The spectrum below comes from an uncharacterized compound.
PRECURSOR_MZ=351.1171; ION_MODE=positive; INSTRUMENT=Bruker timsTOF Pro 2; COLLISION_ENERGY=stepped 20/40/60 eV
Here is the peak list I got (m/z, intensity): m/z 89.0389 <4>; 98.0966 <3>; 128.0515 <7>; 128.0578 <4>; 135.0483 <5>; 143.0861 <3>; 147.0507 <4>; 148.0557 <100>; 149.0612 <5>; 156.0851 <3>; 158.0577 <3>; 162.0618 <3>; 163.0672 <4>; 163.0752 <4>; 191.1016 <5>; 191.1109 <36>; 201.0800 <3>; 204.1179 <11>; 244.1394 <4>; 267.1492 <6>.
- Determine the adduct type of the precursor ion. [M+H]+
- Precursor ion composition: C17H20FN2O3S+
- Which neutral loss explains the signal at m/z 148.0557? C8H13NO3S
- Which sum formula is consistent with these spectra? C17H19FN2O3S
- Proposed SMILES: Cc1cc(CS(=O)(=O)N2CC3(CCCC3)c3cccc(F)c32)no1
